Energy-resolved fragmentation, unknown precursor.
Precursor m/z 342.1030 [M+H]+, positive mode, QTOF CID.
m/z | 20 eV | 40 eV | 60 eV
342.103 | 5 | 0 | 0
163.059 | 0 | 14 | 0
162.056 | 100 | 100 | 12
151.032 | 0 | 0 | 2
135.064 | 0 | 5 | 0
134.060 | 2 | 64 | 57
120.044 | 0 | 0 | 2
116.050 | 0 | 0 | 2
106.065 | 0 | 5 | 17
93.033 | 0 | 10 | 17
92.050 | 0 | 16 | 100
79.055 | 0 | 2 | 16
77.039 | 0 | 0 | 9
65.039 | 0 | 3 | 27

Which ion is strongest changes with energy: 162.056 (C9H8NO2+) at the low end, 92.050 (C6H6N+) at the high end.
Determine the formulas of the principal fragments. 162.056 C9H8NO2+; 134.060 C8H8NO+; 106.065 C7H8N+; 92.050 C6H6N+; 79.055 C6H7+
Formula: C16H15N5O2S
Structure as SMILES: CC(=O)Nc1cccc(C(=O)Nc2nnc(-c3sccc3C)[nH]2)c1
